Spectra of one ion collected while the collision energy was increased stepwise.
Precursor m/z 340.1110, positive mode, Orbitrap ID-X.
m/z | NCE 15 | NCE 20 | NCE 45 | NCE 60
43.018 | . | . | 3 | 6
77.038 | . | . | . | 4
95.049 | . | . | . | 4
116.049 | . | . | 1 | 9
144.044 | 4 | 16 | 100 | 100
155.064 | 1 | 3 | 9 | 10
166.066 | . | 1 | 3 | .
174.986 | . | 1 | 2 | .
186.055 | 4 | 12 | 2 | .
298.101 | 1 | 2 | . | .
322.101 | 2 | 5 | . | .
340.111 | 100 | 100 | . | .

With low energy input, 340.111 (C18H18N3O2S+) is the prominent product ion; with high energy input, 144.044 (C9H6NO+) is.
What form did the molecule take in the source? [M+H]+
Which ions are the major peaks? 186.055 C11H8NO2+, 144.044 C9H6NO+
Write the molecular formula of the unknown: C18H17N3O2S
Give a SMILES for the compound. Cc1onc(-c2ccccc2)c1C(=O)Nc1nc2c(s1)CCCC2
Compound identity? 5-methyl-3-phenyl-N-(4,5,6,7-tetrahydro-1,3-benzothiazol-2-yl)-1,2-oxazole-4-carboxamide
